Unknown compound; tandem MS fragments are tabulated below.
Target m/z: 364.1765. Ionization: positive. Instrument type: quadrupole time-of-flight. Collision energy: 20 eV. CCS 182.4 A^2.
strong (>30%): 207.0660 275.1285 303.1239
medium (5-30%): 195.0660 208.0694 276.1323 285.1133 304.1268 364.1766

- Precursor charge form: [M+H]+
- What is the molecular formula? C19H25NO6
- Any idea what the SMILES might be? C(C)ONC(=O)CCC(C)=CCc1c(O)c2c(c(C)c1OC)COC2=O
- Compound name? N-ethoxy-6-(4-hydroxy-6-methoxy-7-methyl-3-oxo-1,3-dihydro-2-benzofuran-5-yl)-4-methylhex-4-enamide
